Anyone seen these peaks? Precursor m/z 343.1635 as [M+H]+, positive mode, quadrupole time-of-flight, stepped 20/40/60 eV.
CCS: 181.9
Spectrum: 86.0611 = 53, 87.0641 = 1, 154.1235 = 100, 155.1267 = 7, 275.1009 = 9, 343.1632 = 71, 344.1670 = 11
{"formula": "C17H21F3N2O2", "smiles": "FC(F)(F)c1cccc(NC(=O)C2COCCN2C2CCCC2)c1"}
